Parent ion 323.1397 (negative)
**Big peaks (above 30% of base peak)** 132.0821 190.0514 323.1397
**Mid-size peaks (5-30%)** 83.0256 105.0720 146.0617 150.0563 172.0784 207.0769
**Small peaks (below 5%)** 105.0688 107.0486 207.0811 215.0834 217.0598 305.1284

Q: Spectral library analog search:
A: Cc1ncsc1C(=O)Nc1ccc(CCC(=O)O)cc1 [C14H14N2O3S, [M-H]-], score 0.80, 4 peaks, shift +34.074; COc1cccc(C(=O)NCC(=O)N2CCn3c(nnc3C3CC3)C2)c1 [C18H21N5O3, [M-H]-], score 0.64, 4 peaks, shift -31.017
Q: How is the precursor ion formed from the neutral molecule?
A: [M-H]-
Q: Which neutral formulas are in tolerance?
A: C19H20N2O3 (-1.3 ppm), C14H20F4N2O2 (+2.7 ppm), C14H26ClFN2OS (+9.7 ppm); 44 CHNOPSFCl formulas within 10 ppm
Q: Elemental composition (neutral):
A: C19H20N2O3
Q: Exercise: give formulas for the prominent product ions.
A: 207.0769 C10H11N2O3-; 190.0514 C10H8NO3-; 132.0821 C9H10N-
Q: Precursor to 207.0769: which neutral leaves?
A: C9H8
Q: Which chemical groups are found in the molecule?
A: amide; methoxy; benzene ring
Q: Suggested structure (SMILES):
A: COc1cccc(C(=O)NCC(=O)NCC2Cc3ccccc32)c1
Q: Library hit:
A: N-({bicyclo[4.2.0]octa-1,3,5-trien-7-yl}methyl)-2-[(3-methoxyphenyl)formamido]acetamide
Q: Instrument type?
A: Bruker timsTOF Pro 2
Q: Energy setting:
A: 20 eV
Q: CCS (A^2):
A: 182.6
